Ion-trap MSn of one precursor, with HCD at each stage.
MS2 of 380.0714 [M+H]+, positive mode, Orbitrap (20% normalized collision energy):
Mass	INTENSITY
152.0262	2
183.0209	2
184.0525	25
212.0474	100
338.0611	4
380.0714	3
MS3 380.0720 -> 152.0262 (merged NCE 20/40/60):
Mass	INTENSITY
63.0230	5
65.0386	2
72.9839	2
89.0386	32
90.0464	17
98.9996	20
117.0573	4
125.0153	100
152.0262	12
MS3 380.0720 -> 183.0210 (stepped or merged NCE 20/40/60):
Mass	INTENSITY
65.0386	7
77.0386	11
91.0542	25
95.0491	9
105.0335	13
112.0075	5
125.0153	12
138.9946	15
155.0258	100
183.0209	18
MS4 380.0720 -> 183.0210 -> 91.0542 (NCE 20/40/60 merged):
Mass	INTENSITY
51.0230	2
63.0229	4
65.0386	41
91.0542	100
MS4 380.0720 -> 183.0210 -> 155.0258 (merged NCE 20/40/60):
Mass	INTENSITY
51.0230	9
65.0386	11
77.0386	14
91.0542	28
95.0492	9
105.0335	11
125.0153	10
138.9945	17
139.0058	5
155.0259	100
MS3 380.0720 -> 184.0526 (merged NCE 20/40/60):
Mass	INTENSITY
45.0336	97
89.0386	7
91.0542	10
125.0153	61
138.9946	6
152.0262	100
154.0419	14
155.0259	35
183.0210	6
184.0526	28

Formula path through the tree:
C18H19ClNO4S+ -(C10H12O4S)-> C8H7ClN+
C18H19ClNO4S+ -(C9H11NO2S)-> C9H8ClO2+ -(C2HClO2)-> C7H7+
C18H19ClNO4S+ -(C9H11NO2S)-> C9H8ClO2+ -(CO)-> C8H8ClO+
C18H19ClNO4S+ -(C9H8O3S)-> C9H11ClNO+
FORMULA	C18H18ClNO4S
SMILES	COC(=O)C(c1ccccc1Cl)N1CCc2sc(OC(C)=O)cc2C1
NAME	vicagrel
